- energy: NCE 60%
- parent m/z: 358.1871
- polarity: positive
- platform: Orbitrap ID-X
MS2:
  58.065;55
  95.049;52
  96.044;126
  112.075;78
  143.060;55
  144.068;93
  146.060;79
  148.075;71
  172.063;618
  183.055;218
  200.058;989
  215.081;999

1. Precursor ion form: [M+H]+
2. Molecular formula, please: C18H23N5O3
3. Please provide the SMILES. c1(OC)ccccc1-n1ncc(C(=O)N2CCN(CC(N)=O)CC2)c1C
